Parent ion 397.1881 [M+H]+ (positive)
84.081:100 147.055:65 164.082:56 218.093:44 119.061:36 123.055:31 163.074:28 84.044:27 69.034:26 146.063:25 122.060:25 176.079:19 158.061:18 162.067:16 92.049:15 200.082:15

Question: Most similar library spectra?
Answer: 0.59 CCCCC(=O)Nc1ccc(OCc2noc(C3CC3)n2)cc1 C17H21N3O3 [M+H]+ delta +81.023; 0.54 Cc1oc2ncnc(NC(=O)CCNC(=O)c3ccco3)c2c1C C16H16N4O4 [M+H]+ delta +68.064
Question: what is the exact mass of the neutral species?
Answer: 396.1798
Question: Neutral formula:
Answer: C21H24N4O4
Question: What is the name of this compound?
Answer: N-{4-[(5-cyclopropyl-1,2,4-oxadiazol-3-yl)methoxy]phenyl}-1-(cyclopropylmethyl)-5-oxopyrrolidine-3-carboxamide
Question: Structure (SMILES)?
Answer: O=C(Nc1ccc(OCc2noc(C3CC3)n2)cc1)C1CC(=O)N(CC2CC2)C1
Question: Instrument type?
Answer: Bruker timsTOF Pro 2
Question: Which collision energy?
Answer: 60 eV
Question: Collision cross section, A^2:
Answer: 193.2
